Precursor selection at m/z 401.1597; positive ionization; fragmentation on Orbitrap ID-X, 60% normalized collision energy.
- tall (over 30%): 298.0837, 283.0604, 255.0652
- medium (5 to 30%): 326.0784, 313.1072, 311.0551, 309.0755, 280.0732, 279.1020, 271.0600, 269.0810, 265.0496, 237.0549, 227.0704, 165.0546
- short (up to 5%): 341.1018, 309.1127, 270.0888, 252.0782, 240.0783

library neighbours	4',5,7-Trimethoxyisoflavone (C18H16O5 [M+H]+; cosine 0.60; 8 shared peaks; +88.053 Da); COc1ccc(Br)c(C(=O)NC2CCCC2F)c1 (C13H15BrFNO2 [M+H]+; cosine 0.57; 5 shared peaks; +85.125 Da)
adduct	[M+H]+
candidate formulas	C22H24O7 (+0.6 ppm), C23H23ClF2N2 (+1.6 ppm), C15H30ClFN4OS2 (-2.3 ppm), C16H25N4O6P (+3.1 ppm), C15H26F6O3S (+4.3 ppm); 67 CHNOPSFCl formulas within 5 ppm
formula	C22H24O7
class	Phenylpropanoids and polyketides > Tannins
smiles	COC1=C(OC)C(=O)C23C(=C1)CC(C)C2(C)C(O)c1cc2c(c(OC)c13)OCO2
name	Heteroclitin G
